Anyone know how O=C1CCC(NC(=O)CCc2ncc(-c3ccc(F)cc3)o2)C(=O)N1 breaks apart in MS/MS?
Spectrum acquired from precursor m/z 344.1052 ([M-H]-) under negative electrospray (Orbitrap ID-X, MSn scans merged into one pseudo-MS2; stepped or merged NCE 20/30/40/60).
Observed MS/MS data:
Strong (above 30% of base peak):
41.9984 109.0407 127.0508
Medium (5-30%):
67.0300 82.0297 344.1051
Weak (below 5%):
233.0730
